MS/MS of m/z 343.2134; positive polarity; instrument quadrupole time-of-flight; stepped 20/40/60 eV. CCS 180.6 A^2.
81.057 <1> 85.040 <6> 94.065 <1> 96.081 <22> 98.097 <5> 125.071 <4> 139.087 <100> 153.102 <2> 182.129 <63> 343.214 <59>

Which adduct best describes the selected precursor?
[M+H]+
Mass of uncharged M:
342.2056
What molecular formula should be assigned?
C19H26N4O2
What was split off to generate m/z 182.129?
C10H11NO
Functional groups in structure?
amide; tertiary amine; urea; benzene ring; piperidine
Best-matching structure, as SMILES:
C1CN(C2CCN(CCC(=O)N3CCc4ccccc43)CC2)C(=O)N1
